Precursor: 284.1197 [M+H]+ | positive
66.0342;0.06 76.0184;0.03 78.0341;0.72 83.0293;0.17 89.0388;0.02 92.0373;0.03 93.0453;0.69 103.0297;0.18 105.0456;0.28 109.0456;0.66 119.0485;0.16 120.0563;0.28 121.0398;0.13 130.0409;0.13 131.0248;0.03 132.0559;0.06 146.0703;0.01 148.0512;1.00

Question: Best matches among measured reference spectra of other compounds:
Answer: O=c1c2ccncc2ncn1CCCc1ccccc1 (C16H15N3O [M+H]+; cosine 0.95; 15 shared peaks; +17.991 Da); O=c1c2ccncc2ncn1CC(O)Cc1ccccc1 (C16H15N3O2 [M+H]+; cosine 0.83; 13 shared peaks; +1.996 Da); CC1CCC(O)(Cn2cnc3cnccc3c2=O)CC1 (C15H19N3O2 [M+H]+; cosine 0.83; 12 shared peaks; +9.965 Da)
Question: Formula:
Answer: C16H14FN3O
Question: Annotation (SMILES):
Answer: O=c1c2ccncc2ncn1CCCc1cccc(F)c1
Question: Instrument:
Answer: Bruker timsTOF Pro 2
Question: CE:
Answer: 60 eV
Question: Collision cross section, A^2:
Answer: 157.7
